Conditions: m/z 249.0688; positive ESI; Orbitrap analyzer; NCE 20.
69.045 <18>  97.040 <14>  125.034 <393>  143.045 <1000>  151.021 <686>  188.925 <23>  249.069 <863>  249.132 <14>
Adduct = [M+H]+
Candidate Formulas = C10H14FO4P (+0.6 ppm), C12H12N2O2S (-1.7 ppm), C6H11F3N2O5 (-1.9 ppm), C7H12F4N2OS (+3.5 ppm), C12H9F5 (-3.7 ppm); 16 CHNOPSFCl formulas within 5 ppm
Formula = C12H12N2O2S
Name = Enoximone
Smiles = CSc1ccc(C(=O)c2[nH]c(=O)[nH]c2C)cc1
